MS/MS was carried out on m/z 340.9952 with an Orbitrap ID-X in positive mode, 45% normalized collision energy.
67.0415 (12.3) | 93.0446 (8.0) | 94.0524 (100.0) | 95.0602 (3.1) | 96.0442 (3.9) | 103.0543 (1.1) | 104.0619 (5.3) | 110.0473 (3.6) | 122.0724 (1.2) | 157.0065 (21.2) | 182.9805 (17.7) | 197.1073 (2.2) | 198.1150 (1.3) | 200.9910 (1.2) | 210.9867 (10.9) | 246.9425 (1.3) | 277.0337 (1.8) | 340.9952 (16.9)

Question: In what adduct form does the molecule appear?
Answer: [M+H]+
Question: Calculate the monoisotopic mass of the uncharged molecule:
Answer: 339.9881
Question: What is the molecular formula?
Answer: C13H13BrN2O2S
Question: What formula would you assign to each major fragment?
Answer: 182.9805 C8H8Br+; 157.0065 C5H5N2O2S+; 104.0619 C8H8+; 94.0524 C5H6N2+; 93.0446 C5H5N2+
Question: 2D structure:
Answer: c1cc(NS(=O)(=O)c2cc(C)c(C)cc2Br)ccn1
